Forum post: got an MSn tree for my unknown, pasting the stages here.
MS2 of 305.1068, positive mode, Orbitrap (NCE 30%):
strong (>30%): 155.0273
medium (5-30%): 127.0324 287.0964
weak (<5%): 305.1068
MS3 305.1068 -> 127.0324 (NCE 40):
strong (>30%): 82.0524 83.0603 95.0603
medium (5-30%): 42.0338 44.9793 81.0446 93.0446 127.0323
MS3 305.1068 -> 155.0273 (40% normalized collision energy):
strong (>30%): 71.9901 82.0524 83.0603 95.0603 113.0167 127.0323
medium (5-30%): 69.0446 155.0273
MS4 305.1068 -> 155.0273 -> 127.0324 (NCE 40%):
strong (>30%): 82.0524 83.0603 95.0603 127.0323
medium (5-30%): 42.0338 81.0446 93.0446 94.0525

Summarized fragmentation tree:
C14H17N4O2S+ -(C9H10N2O2)-> C5H7N2S+
C14H17N4O2S+ -(C8H10N2O)-> C6H7N2OS+ -(CO)-> C5H7N2S+
Q: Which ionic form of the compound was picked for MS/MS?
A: [M+H]+
Q: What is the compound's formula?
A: C14H16N4O2S
Q: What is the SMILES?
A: CC(=O)Nc1ccc(NC(=O)CSc2nccn2C)cc1
